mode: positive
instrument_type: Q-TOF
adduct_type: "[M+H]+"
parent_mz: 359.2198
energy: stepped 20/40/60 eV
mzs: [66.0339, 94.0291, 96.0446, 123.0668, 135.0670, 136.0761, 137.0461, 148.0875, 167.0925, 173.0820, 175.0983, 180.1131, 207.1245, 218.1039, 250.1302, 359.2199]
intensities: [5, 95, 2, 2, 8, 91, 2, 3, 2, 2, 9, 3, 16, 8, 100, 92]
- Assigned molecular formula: C18H26N6O2
- Structural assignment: O(C)C1CC(CNC(=O)c2cccn2C(C)C)N(c2cc(N)ncn2)C1
